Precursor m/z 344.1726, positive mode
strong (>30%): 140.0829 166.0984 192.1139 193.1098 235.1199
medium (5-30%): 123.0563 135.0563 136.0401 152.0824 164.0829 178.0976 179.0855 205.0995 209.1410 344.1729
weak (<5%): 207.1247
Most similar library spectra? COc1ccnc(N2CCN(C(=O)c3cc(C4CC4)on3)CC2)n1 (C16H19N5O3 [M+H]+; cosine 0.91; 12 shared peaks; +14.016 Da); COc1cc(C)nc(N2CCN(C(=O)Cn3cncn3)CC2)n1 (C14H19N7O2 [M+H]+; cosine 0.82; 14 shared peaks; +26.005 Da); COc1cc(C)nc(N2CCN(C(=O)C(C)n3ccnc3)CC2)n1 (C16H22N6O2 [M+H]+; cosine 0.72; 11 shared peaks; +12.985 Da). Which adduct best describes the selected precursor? [M+H]+. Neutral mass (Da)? 343.1644. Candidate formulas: C17H21N5O3 (+2.6 ppm), C9H26ClN9OS (-4.8 ppm), C17H21F4N3 (-5.4 ppm), C12H27FN3O5P (-5.6 ppm), C12H30ClN5S2 (+6.4 ppm); 42 CHNOPSFCl formulas within 10 ppm. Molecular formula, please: C17H21N5O3. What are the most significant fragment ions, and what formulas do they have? 235.1199 C11H15N4O2+, 193.1098 C9H13N4O+, 192.1139 C10H14N3O+, 166.0984 C8H12N3O+, 152.0824 C7H10N3O+, 140.0829 C6H10N3O+, 136.0401 C7H6NO2+, 123.0563 C6H7N2O+. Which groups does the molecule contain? amide, methoxy, piperazine, pyrimidine. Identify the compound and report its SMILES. COc1cc(C)nc(N2CCN(C(=O)c3cc(C4CC4)on3)CC2)n1. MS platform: Bruker timsTOF Pro 2. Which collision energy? 40 eV. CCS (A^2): 179.2.
